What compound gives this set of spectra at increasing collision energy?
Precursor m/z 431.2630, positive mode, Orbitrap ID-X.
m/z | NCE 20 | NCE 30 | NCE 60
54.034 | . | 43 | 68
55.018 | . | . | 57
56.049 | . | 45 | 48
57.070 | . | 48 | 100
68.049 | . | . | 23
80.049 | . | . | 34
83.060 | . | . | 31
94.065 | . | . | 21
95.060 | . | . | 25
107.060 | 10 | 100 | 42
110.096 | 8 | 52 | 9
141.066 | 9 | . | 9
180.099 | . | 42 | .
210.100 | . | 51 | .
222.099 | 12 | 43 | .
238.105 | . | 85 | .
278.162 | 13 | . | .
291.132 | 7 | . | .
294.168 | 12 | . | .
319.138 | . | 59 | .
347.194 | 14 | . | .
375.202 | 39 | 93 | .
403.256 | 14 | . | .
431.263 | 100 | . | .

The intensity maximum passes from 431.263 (C19H31N10O2+) at low energy to 57.070 (C4H9+) at high energy.
{"adduct": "[M+H]+", "fragments": "375.202 C15H23N10O2+, 319.138 C11H15N10O2+, 294.168 C12H20N7O2+, 238.105 C8H12N7O2+, 95.060 C5H7N2+, 57.070 C4H9+", "formula": "C19H30N10O2", "smiles": "CC(C)(C)n1cc(CN(Cc2cn(CC(=O)O)nn2)Cc2cn(C(C)(C)C)nn2)nn1", "name": "BTTAA"}
